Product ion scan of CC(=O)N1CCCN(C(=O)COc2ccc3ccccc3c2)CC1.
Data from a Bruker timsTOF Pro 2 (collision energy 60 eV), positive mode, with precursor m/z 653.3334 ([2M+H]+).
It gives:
112.0759 ... 22; 141.1023 ... 20; 157.0665 ... 14; 183.1112 ... 14; 285.1595 ... 100
Ion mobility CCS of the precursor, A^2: 238.2
